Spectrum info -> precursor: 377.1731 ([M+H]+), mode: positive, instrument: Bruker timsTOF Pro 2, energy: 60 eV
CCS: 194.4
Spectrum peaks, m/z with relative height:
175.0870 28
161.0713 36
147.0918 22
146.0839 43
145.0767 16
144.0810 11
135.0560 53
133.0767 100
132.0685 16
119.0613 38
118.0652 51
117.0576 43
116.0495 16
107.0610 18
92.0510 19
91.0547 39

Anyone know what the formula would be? C20H20N6O2. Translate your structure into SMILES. Cc1ccccc1-c1nnn(CC(=O)N2c3ccccc3NC(=O)C2(C)C)n1.
